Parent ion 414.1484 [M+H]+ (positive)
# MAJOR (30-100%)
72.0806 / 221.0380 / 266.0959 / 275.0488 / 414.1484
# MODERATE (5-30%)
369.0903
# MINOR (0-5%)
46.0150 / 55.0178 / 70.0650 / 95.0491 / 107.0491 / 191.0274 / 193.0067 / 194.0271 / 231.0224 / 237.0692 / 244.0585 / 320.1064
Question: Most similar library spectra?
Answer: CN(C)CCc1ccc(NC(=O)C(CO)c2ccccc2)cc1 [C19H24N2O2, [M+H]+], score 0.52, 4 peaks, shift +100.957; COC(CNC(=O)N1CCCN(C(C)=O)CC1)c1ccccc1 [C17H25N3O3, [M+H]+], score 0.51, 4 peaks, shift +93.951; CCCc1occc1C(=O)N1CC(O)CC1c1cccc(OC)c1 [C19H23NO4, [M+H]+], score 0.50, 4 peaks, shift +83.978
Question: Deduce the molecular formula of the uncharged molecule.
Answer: C21H23N3O4S
Question: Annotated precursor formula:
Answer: C21H24N3O4S+
Question: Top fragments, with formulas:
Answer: 369.0903 C19H17N2O4S+; 266.0959 C12H16N3O2S+; 221.0380 C10H9N2O2S+; 72.0806 C4H10N+; 55.0178 C3H3O+
Question: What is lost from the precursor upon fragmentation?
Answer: C2H7N (dimethylamine or ethylamine) to 369.0903
Question: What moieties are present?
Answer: amide; tertiary amine; benzene ring; thiazole
Question: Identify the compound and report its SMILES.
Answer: CN(C)CCN(C(=O)CCOc1ccccc1)c1nc2cc3c(cc2s1)OCO3
Question: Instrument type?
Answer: Orbitrap ID-X
Question: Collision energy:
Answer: merged NCE 20/30/60
